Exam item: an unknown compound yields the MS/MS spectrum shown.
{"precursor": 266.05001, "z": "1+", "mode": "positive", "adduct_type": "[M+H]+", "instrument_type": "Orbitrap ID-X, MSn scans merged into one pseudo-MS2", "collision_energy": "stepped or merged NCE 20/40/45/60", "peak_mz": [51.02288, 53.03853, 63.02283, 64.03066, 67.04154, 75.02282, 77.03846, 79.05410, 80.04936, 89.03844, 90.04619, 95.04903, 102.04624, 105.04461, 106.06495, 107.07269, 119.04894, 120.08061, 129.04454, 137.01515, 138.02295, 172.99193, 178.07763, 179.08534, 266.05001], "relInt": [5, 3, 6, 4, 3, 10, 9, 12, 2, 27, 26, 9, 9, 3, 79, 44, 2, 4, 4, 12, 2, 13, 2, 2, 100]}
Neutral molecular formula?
C14H13Cl2N
Identified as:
4-(3,4-Dichlorophenethyl)aniline
Write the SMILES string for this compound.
Nc1ccc(CCc2ccc(Cl)c(Cl)c2)cc1
